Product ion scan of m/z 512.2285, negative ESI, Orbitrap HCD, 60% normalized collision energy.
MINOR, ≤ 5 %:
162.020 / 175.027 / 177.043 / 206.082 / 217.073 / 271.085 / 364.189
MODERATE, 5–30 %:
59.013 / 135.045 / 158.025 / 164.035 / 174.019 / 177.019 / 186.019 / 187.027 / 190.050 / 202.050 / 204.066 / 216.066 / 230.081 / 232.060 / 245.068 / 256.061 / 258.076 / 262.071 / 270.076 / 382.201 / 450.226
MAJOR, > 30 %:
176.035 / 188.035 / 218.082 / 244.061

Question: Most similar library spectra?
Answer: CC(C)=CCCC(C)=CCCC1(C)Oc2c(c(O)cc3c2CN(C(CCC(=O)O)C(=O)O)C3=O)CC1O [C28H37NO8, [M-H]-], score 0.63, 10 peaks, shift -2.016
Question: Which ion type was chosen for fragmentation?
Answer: [M-H]-
Question: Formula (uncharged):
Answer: C28H35NO8
Question: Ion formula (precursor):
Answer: C28H34NO8-
Question: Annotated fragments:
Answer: 382.201 C23H28NO4-, 270.076 C15H12NO4-, 244.061 C13H10NO4-, 232.060 C12H10NO4-, 218.082 C12H12NO3-
Question: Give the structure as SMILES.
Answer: CC(C)=CCCC1(C)Oc2cc3c(c4c2C2C(O4)C(C)(O)CCC21)CN(C(CCC(=O)O)C(=O)O)C3=O
